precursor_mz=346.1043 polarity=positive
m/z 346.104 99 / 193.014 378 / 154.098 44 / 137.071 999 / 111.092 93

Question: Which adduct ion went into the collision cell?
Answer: [M+H]+
Question: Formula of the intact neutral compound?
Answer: C17H19N3OS2
Question: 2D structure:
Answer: Cc1nn(C)c(C)c1C(=O)NCCc1ccc(-c2cccs2)s1
Question: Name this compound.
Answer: N-(2-{[2,2'-bithiophene]-5-yl}ethyl)-1,3,5-trimethyl-1H-pyrazole-4-carboxamide
Question: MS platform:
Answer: Orbitrap ID-X
Question: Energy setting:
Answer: NCE 30%
